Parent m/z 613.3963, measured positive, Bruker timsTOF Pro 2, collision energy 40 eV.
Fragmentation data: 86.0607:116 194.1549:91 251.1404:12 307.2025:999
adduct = [2M+H]+
formula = C17H26N2O3
groups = amide, alcohol, secondary amine, benzene ring, pyrrolidine
smiles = O=C(NCCOc1ccc(C(C)(C)C)cc1)C1CC(O)CN1
